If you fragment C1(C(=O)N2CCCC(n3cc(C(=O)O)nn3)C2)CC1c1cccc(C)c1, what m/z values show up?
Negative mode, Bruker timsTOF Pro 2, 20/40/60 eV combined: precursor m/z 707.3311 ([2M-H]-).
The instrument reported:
198.093	16	C13H12NO-
281.167	8
309.173	100	C18H21N4O-
353.163	30	C19H21N4O3-
707.330	4
